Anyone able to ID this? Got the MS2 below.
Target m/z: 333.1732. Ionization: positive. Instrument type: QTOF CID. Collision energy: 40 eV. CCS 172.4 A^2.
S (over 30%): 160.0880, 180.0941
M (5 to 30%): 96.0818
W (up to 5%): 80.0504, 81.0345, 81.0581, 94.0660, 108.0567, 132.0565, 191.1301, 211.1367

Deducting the [M+H]+ adduct from the precursor gives 333.1732 - 1.0073 = 332.1659 Da.
Mass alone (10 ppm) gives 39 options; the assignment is C17H21FN4O2, error +3.2 ppm, RDBE 9.
Reading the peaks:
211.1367 C10H16FN4+, loss of C7H6O2
180.0941 C9H11FN3+, loss of C8H11NO2
96.0818 C6H10N+, loss of C11H12FN3O2
Rough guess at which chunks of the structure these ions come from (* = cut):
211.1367 *N(C)CC1CC(F)CN1c1cccnn1
180.0941 *CC1CC(F)CN1c1cccnn1
Best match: N-{[(2S,4S)-4-fluoro-1-(pyridazin-3-yl)pyrrolidin-2-yl]methyl}-3-(furan-2-yl)-N-methylpropanamide (C17H21FN4O2), SMILES CN(CC1CC(F)CN1c1cccnn1)C(=O)CCc1ccco1
